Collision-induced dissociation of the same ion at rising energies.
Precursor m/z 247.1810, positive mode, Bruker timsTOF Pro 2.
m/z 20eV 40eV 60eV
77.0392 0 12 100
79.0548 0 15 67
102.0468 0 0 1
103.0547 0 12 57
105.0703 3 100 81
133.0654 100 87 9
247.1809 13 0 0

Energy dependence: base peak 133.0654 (C9H9O+) at low CE -> 77.0392 (C6H5+) at high CE.
{"adduct": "[M+H]+", "fragments": "133.0654 C9H9O+; 105.0703 C8H9+; 103.0547 C8H7+; 79.0548 C6H7+; 77.0392 C6H5+", "formula": "C15H22N2O", "smiles": "CNCC1CCN(C(=O)c2ccc(C)cc2C)C1"}
